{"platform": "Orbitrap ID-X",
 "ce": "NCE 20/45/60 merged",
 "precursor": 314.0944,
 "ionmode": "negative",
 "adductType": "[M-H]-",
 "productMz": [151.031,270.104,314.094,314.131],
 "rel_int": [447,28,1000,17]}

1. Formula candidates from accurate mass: C8H18FN5O5S (+1.3 ppm), C8H16ClF2N7O2 (-1.7 ppm), C18H18ClNO2 (-3.0 ppm); 27 CHNOPSFCl formulas within 5 ppm
2. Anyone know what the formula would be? C18H18ClNO2
3. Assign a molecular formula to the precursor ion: C18H17ClNO2-
4. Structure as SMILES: O=C(O)C1CN(Cc2ccccc2)CC1c1ccc(Cl)cc1
5. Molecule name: Trans-1-benzyl-4-(4-chlorophenyl)pyrrolidine-3-carboxylic acid
